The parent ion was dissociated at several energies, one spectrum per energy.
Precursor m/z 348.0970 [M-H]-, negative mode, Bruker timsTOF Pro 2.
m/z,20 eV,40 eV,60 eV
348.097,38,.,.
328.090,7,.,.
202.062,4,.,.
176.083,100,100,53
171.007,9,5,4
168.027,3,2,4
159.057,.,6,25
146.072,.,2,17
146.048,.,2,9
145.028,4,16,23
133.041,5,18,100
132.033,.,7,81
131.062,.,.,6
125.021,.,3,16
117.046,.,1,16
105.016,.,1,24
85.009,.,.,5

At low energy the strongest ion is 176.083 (C9H10N3O-), but at high energy 133.041 (C7H5N2O-) outgrows it.
MS2 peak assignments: 176.083 C9H10N3O-, 159.057 C9H7N2O-, 146.072 C8H8N3-, 145.028 C7H4F3-, 133.041 C7H5N2O-, 132.033 C7H4N2O-, 125.021 C7H3F2-, 117.046 C7H5N2-
Deduce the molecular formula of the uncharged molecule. C17H14F3N3O2
Please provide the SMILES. O=C(Cc1cc(F)c(F)cc1F)NCCn1c(=O)[nH]c2ccccc21
